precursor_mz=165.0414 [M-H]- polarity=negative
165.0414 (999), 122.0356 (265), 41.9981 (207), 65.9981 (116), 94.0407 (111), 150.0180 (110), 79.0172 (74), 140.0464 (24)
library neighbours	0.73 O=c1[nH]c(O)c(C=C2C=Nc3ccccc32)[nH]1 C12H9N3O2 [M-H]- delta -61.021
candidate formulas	C6H14OS2 (+0.4 ppm), C6H6N4O2 (-2.4 ppm)
formula	C6H6N4O2
np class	Alkaloids / Pseudoalkaloids / Purine alkaloids
smiles	Cn1c(=O)[nH]c(=O)c2[nH]cnc21
name	3-Methylxanthine
instrument	Orbitrap ID-X
collision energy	merged NCE 20/45/60
